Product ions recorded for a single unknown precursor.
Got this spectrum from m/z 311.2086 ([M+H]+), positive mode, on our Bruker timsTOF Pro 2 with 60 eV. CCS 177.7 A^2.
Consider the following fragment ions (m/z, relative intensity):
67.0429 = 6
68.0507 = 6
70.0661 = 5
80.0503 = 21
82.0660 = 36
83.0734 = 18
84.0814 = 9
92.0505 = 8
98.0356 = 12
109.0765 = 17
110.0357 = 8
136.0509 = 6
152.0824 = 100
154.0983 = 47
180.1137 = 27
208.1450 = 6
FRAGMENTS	154.0983 C7H12N3O+; 152.0824 C7H10N3O+; 82.0660 C5H8N+
FORMULA	C15H26N4O3
GROUPS	aniline nitrogen; carbamate; piperidine
SMILES	CCOC(=O)N(C)C1CCN(c2noc(C(C)(C)C)n2)CC1
NAME	ethyl N-[1-(5-tert-butyl-1,2,4-oxadiazol-3-yl)piperidin-4-yl]-N-methylcarbamate
